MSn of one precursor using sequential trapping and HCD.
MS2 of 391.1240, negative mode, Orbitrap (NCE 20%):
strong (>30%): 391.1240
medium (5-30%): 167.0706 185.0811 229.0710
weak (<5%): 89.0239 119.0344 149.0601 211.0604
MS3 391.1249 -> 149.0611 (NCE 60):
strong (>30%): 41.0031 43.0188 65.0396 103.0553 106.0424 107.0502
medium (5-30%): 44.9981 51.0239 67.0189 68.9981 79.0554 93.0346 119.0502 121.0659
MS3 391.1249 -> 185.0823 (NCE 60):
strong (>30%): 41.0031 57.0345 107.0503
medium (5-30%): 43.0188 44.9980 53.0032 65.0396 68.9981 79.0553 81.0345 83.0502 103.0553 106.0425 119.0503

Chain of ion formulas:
C16H23O11- -(C7H14O9)-> C9H9O2-
C16H23O11- -(C7H10O7)-> C9H13O4-
{"adduct": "[M-H]-", "formula": "C16H24O11", "class": "Prenol lipids", "np_class": "Terpenoids; Monoterpenoids", "name": "Shanzhiside", "smiles": "CC1(O)CC(O)C2C(C(=O)O)=COC(OC3OC(CO)C(O)C(O)C3O)C21", "reported_from": "Gardenia jasminoides, Barleria lupulina, Phlomoides hamosa, among others"}
